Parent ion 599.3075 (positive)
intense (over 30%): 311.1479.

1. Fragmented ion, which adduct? [2M+Na]+
2. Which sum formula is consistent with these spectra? C15H20N4O2
3. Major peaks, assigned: 311.1479 C15H20N4NaO2+
4. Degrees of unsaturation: 8
5. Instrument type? Bruker timsTOF Pro 2
6. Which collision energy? 40 eV
7. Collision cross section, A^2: 239.4
